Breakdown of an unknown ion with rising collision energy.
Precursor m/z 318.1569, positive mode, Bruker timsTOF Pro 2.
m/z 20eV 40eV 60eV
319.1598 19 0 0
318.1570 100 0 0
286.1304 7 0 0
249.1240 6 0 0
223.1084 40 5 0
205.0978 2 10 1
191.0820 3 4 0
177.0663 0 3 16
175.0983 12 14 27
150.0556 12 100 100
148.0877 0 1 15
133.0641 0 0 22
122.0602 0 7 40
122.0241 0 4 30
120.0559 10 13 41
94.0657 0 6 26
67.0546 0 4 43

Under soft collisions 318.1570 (C15H20N5O3+) leads; under hard collisions 150.0556 (C8H8NO2+) leads.
Question: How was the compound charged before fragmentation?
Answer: [M+H]+
Question: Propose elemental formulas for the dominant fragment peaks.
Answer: 223.1084 C11H15N2O3+, 177.0663 C9H9N2O2+, 150.0556 C8H8NO2+, 122.0602 C7H8NO+, 122.0241 C6H4NO2+, 120.0559 C6H6N3+, 94.0657 C6H8N+, 67.0546 C5H7+
Question: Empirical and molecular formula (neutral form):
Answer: C15H19N5O3
Question: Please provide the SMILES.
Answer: c1(C(=O)N2CC(OC)CC2c2ncn[nH]2)coc(C2CCC2)n1
